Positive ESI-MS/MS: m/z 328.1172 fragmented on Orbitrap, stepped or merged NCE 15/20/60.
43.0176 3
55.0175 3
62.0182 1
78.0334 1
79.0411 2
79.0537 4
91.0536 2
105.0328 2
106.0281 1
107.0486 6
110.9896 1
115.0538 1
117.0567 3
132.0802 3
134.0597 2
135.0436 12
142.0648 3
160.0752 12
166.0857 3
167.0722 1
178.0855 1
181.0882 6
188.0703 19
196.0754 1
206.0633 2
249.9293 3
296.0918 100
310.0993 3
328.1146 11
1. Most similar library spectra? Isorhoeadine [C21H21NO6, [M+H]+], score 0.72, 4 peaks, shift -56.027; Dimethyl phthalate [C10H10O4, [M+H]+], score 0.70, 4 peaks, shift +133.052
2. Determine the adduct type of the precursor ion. [M+H]+
3. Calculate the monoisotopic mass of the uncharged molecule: 327.1107
4. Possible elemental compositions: C13H18ClN5O3 (+0.3 ppm), C16H19F2NO2S (-1.6 ppm), C18H17NO5 (-2.3 ppm), C8H19Cl2N9O (+2.9 ppm); 27 CHNOPSFCl formulas within 5 ppm
5. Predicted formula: C18H17NO5
6. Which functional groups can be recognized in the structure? ester, amide, methoxy, benzene ring
7. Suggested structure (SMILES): O1c2ccccc2OCC1C(=O)Nc1cc(C(=O)OC)ccc1C
8. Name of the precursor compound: methyl 3-[(2,3-dihydro-1,4-benzodioxin-2-ylcarbonyl)amino]-4-methylbenzoate
